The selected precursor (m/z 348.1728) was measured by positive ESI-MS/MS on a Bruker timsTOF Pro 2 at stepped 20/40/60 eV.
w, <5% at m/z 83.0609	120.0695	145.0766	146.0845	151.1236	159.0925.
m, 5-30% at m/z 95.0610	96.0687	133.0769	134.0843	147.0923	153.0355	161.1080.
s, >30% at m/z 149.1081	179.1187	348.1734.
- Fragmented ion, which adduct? [M+H]+
- What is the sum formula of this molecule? C18H22FN3O3
- Which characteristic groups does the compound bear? amide, methoxy, benzene ring, imidazole, aryl fluoride
- Output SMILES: O=C(NC(c1nccn1C)C1CCOCC1)c1cccc(OC)c1F
